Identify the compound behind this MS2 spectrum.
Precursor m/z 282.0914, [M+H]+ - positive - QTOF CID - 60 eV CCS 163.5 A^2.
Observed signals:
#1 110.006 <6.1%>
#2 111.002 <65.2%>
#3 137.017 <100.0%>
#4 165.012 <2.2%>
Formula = C12H15N3O3S
Smiles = COC(=O)C(C)(C)NC(=O)Cc1cn2ccsc2n1
